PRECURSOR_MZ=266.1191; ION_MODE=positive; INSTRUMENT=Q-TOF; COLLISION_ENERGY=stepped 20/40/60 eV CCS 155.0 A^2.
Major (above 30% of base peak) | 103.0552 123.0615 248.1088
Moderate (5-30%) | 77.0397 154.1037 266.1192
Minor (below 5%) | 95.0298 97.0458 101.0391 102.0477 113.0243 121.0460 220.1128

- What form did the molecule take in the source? [M+H]+
- Calculate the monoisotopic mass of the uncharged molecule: 265.1114
- Precursor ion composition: C14H17FNO3+
- Annotate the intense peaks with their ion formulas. 248.1088 C14H15FNO2+, 154.1037 C9H13FN+, 123.0615 C8H8F+
- Write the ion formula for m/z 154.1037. C9H13FN+
- What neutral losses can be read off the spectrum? H2O (water) to 248.1088
- Elemental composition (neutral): C14H16FNO3
- Calculate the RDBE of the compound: 7
- Groups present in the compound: carboxylic acid, amide, benzene ring, aryl fluoride
- Tentative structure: CN(CCc1ccc(F)cc1)C(=O)C1CC1C(=O)O
